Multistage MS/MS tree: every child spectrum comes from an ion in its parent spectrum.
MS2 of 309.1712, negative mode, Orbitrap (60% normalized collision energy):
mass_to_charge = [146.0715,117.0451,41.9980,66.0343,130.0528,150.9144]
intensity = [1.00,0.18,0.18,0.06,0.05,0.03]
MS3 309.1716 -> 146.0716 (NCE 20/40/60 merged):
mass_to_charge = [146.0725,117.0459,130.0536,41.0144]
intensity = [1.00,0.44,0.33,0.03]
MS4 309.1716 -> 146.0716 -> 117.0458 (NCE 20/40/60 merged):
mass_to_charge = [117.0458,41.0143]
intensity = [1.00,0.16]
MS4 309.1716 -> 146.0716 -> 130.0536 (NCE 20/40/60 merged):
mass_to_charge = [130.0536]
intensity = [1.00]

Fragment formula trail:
C18H21N4O- -(C10H13NO)-> C8H8N3- -(CH3N)-> C7H5N2-
C18H21N4O- -(C10H13NO)-> C8H8N3- -(H2N)-> C8H6N2-
{"adduct": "[M-H]-", "formula": "C18H22N4O", "smiles": "C(C(C)C)C(C(=O)NCc1nc2ccccc2[nH]1)n1cccc1", "name": "N-(1H-benzimidazol-2-ylmethyl)-4-methyl-2-(1H-pyrrol-1-yl)pentanamide"}
